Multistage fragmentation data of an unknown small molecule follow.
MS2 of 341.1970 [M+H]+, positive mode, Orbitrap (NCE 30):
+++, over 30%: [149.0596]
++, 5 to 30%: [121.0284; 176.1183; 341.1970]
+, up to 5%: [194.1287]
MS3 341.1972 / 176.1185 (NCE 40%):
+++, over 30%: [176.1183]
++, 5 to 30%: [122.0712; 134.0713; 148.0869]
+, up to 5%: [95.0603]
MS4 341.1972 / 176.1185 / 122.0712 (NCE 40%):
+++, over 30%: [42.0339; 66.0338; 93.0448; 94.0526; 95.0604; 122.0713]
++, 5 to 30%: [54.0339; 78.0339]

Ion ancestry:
C19H25N4O2+, minus C9H11NO2 gives C10H14N3+, minus C4H6 gives C6H8N3+
formula	C19H24N4O2
smiles	CCOc1ccc(C(=O)NC2CCCN(c3ccc(C)nn3)C2)cc1
